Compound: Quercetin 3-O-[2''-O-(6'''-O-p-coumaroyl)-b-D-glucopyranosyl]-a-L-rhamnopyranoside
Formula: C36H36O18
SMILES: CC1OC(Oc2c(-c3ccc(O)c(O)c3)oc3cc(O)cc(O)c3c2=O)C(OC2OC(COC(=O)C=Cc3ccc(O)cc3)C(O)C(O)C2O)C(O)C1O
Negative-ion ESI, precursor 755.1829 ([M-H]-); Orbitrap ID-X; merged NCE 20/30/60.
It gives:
107.0143 0.02 = C6H3O2-
151.0035 0.17 = C7H3O4-
178.9984 0.07
226.0292 0.02
227.0350 0.03 = C13H7O4-
243.0299 0.12 = C13H7O5-
254.0221 0.05 = C14H6O5-
255.0300 0.41 = C14H7O5-
271.0250 0.91 = C14H7O6-
272.0329 0.04 = C14H8O6-
299.0202 0.04 = C15H7O7-
300.0279 1.00 = C15H8O7-
301.0356 0.12 = C15H9O7-
609.1494 0.08 = C27H29O16-
755.1891 0.04
